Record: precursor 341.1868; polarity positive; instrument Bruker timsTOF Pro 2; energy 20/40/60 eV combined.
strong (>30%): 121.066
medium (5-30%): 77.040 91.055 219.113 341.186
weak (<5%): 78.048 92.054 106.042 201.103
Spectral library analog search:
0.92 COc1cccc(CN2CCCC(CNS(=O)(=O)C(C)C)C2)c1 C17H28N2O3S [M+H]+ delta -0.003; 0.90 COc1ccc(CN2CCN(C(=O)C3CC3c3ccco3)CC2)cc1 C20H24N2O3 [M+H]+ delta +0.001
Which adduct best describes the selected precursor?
[M+H]+
Anyone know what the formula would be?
C20H24N2O3
Main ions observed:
219.113 C12H15N2O2+; 201.103 C12H13N2O+; 121.066 C8H9O+; 91.055 C7H7+; 78.048 C6H6+; 77.040 C6H5+
Q: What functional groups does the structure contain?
amide; methoxy; benzene ring; pyridine
Structural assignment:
COc1cccc(CN(CC2CCCO2)C(=O)c2ccc(C)cn2)c1
